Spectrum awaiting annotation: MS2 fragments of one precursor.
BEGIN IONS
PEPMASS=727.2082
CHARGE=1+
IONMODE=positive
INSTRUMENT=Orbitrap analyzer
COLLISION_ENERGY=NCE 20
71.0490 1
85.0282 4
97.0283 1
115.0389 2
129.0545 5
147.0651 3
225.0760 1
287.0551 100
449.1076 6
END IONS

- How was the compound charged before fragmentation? [M+H]+
- Give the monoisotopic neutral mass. 726.2007
- Interpreted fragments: 449.1076 C21H21O11+; 287.0551 C15H11O6+; 129.0545 C6H9O3+
- How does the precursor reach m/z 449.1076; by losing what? C11H18O8
- What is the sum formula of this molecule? C32H38O19
- What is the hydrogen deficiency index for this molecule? 14
- So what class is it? Phenylpropanoids and polyketides > Flavonoids
- Compound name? Camelliaside B
- Best-matching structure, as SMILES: CC1OC(OCC2OC(Oc3c(-c4ccc(O)cc4)oc4cc(O)cc(O)c4c3=O)C(OC3OCC(O)C(O)C3O)C(O)C2O)C(O)C(O)C1O
- Reported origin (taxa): Vicia faba, Phaseolus vulgaris, Camellia sinensis
